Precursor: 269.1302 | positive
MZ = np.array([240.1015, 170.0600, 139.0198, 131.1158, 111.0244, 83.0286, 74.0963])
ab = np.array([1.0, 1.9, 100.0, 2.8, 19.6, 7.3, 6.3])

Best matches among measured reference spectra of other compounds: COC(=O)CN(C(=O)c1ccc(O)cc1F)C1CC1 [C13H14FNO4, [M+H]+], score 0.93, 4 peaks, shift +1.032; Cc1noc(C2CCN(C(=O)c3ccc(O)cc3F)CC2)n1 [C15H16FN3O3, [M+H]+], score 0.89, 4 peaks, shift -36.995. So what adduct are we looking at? [M+H]+. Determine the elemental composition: C13H17FN2O3. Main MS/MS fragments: 139.0198 C7H4FO2+, 111.0244 C6H4FO+, 83.0286 C5H4F+, 74.0963 C4H12N+. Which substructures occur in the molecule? amide, phenol, benzene ring, aryl fluoride. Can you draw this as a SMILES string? CC(C)CNC(=O)CNC(=O)c1cc(F)ccc1O. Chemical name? 2-[(5-fluoro-2-hydroxyphenyl)formamido]-N-(2-methylpropyl)acetamide. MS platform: Bruker timsTOF Pro 2. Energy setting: 40 eV. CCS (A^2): 163.4.
